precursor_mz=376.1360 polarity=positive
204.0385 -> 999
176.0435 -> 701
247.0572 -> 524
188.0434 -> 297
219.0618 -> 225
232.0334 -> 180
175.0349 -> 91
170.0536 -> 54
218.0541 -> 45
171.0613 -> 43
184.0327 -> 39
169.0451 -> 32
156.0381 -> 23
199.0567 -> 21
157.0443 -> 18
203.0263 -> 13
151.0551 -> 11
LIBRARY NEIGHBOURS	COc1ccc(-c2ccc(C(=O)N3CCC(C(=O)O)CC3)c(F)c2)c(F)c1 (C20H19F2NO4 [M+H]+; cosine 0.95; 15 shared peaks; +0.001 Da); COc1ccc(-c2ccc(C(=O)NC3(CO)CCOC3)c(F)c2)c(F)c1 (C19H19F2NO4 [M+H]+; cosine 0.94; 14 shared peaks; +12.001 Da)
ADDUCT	[M+H]+
FORMULA	C20H19F2NO4
FRAGMENTS	247.0572 C14H9F2O2+; 204.0385 C12H6F2O+; 176.0435 C11H6F2+
GROUPS	carboxylic acid; amide; methoxy; benzene ring; piperidine; aryl fluoride
NAME	1-{2',3-difluoro-4'-methoxy-[1,1'-biphenyl]-4-carbonyl}piperidine-3-carboxylic acid
SMILES	COc1ccc(-c2ccc(C(=O)N3CCCC(C(=O)O)C3)c(F)c2)c(F)c1
INSTRUMENT	Bruker timsTOF Pro 2
COLLISION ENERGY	60 eV
CCS	189.2
